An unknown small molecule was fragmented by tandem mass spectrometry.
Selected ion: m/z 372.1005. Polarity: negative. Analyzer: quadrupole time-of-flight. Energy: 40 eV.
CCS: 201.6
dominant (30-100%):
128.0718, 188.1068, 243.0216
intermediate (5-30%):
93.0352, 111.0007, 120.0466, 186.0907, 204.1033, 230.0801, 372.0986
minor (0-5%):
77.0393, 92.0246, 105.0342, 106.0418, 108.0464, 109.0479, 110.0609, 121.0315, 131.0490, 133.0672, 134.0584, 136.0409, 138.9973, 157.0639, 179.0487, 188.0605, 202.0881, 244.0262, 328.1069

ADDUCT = [M-H]-
FORMULA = C20H20ClNO4
GROUPS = carboxylic acid, amide, benzene ring, piperidine, aryl chloride
SMILES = O=C(O)C1CCN(C(=O)c2ccccc2OCc2ccc(Cl)cc2)CC1
